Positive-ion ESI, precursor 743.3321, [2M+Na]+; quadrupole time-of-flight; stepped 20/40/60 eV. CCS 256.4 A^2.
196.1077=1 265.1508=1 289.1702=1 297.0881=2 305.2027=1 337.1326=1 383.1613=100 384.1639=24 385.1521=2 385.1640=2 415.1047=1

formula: C16H28N2O5S
smiles: O=C(CN1CC(O)CC1CO)N(C1CCCC1)C1CCS(=O)(=O)C1
name: N-cyclopentyl-N-(1,1-dioxo-1lambda6-thiolan-3-yl)-2-[4-hydroxy-2-(hydroxymethyl)pyrrolidin-1-yl]acetamide
